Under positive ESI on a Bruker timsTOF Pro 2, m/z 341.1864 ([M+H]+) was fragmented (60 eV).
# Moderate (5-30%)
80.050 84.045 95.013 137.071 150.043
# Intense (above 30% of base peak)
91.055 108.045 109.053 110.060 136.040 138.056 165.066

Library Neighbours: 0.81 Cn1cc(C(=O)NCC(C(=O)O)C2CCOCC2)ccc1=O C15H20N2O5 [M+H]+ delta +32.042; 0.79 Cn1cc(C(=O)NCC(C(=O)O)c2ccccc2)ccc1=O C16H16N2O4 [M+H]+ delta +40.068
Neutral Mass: 340.1787
Candidate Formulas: C20H24N2O3 (+1.3 ppm), C17H25FN2O4 (-2.1 ppm), C17H28ClF3O (+3.1 ppm), C17H28N2O3S (-8.6 ppm), C12H25FN4O6 (+9.7 ppm); 42 CHNOPSFCl formulas within 10 ppm
Formula: C20H24N2O3
Diagnostic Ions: 91.055 = benzyl/tropylium
Smiles: Cn1cc(C(=O)N(Cc2ccccc2)CC2(O)CCCC2)ccc1=O
